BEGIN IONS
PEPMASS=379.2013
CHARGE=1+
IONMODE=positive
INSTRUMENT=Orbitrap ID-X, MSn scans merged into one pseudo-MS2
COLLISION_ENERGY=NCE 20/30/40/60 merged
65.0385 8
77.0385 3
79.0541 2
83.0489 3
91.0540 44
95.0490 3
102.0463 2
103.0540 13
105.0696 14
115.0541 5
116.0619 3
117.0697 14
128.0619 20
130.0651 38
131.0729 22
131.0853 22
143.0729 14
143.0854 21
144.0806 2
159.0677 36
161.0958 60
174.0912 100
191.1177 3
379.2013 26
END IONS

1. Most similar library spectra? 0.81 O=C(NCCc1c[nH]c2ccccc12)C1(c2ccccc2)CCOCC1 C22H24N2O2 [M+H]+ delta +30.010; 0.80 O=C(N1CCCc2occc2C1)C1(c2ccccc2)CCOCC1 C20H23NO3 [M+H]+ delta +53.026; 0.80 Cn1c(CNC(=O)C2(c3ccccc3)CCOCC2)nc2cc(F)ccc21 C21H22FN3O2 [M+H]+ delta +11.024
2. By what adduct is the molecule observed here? [M+H]+
3. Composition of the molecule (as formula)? C23H26N2O3
4. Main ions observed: 174.0912 C11H12NO+, 161.0958 C11H13O+, 159.0677 C10H9NO+, 143.0854 C11H11+, 131.0853 C10H11+, 131.0729 C9H9N+, 130.0651 C9H8N+, 91.0540 C7H7+
5. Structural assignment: c1(OC)ccc2[nH]cc(CCNC(=O)C3(c4ccccc4)CCOCC3)c2c1
6. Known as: N-[2-(5-methoxy-1H-indol-3-yl)ethyl]-4-phenyltetrahydro-2H-pyran-4-carboxamide
